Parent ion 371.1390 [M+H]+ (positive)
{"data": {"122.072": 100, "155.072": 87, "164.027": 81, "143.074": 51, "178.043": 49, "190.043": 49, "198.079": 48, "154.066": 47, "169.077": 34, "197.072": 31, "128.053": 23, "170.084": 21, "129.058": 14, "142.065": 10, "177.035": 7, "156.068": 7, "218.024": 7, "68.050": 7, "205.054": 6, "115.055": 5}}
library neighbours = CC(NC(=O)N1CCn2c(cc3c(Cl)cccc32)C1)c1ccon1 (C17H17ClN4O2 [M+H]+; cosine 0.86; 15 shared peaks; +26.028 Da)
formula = C18H19ClN6O
smiles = O=C(NCc1nc(C2CC2)n[nH]1)N1CCn2c(cc3c(Cl)cccc32)C1
name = 9-chloro-N-[(3-cyclopropyl-1H-1,2,4-triazol-5-yl)methyl]-1H,2H,3H,4H-pyrazino[1,2-a]indole-2-carboxamide
instrument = Bruker timsTOF Pro 2
collision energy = 60 eV
ccs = 186.3
